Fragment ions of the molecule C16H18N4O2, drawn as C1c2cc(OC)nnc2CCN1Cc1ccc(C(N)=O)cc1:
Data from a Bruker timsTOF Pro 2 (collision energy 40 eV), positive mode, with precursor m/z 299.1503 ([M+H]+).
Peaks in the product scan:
105.0345 10 C7H5O+
106.0659 100 C7H8N+
134.0608 44 C8H8NO+
137.0718 27 C7H9N2O+
150.0670 39 C7H8N3O+
151.0876 16 C8H11N2O+
164.0824 10 C8H10N3O+
165.0905 18
Ion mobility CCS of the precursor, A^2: 193.3
